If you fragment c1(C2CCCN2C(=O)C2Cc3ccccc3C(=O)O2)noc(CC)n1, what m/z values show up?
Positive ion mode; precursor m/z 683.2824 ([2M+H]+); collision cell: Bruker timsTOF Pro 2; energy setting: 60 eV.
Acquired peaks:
70.065 0.47 (C4H8N+); 119.050 0.52 (C8H7O+); 131.049 0.17 (C9H7O+); 134.096 0.10 (C9H12N+); 147.044 1.00 (C9H7O2+); 207.090 0.08; 216.102 0.26 (C13H14NO2+); 244.096 0.54 (C14H14NO3+)
CCS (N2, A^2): 240.9
